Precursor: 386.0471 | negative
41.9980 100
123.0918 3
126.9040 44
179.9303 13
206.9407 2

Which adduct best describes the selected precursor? [M-H]-. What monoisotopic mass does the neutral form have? 387.0556. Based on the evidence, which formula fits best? C13H18IN5O. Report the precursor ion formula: C13H17IN5O-. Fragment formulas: 126.9040 I-; 41.9980 CNO-. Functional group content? amide, pyrazole. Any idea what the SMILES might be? Cn1ncc(I)c1C(=O)NCc1cc(C(C)(C)C)n[nH]1. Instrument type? Orbitrap ID-X. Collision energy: NCE 60%.
